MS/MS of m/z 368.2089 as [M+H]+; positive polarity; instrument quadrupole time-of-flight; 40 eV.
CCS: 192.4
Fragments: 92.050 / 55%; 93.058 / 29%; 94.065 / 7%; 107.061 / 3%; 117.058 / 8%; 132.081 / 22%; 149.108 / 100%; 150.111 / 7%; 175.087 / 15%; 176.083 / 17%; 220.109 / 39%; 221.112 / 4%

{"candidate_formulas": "C20H25N5O2 (+2.2 ppm), C16H33NO6S (-3.4 ppm), C15H31FN3O4P (-5.4 ppm), C17H29N5O2S (-7.0 ppm); 34 CHNOPSFCl formulas within 10 ppm", "formula": "C20H25N5O2", "rdbe": "11", "smiles": "O=C(NCc1ccnc(N2CCOCC2)c1)N(Cc1ccccn1)C1CC1", "name": "1-cyclopropyl-3-{[2-(morpholin-4-yl)pyridin-4-yl]methyl}-1-[(pyridin-2-yl)methyl]urea"}
